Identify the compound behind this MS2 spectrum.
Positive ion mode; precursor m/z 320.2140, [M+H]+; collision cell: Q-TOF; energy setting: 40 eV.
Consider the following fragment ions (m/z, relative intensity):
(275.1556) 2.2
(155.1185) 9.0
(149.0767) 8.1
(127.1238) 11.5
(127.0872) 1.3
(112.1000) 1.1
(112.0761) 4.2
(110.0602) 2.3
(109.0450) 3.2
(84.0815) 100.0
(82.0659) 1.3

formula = C18H26FN3O
smiles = CN(C)C1CCCN(C(=O)NC2CC(c3cccc(F)c3)C2)C1
